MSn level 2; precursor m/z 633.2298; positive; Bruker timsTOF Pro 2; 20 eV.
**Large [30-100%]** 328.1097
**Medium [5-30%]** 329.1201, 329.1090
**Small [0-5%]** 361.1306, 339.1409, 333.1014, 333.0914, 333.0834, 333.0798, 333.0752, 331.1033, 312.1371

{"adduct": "[2M+Na]+", "neutral_mass": "305.1198", "formula": "C15H19N3O2S"}
